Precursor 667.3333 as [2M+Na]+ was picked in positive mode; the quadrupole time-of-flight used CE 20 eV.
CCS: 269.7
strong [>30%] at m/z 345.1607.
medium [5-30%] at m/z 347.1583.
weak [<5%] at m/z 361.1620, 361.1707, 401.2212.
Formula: C17H26N2O2S
Precursor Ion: C34H52N4NaO4S2+
Fragments: 345.1607 C17H26N2NaO2S+
Rdbe: 6
